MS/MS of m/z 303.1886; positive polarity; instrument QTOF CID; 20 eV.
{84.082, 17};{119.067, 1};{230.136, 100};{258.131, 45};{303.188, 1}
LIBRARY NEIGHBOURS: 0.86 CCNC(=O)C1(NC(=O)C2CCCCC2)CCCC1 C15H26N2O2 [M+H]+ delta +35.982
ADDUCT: [M+H]+
FORMULA: C15H24F2N2O2
GROUPS: amide
SMILES: CCNC(=O)C1(NC(=O)C2CCC(F)(F)CC2)CCCC1
